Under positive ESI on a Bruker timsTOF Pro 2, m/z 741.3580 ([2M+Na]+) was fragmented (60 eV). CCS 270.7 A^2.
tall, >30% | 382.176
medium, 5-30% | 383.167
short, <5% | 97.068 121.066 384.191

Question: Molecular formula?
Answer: C19H25N3O4
Question: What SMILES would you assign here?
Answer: COc1ccc(COCC(=O)NC2CC(Cn3cccn3)CC2O)cc1
